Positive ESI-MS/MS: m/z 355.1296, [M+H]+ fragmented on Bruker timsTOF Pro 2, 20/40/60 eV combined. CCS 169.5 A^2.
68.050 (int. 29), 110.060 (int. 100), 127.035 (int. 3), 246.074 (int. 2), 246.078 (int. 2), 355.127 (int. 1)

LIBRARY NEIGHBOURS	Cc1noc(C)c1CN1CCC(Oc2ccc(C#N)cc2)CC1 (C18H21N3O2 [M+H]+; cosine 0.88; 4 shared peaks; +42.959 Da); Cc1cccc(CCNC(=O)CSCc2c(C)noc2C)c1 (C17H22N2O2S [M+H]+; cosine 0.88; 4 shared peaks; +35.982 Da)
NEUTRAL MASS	354.1214
FORMULA	C17H20F2N2O2S
SMILES	Cc1noc(C)c1CSCC(=O)NCC(C)c1ccc(F)c(F)c1
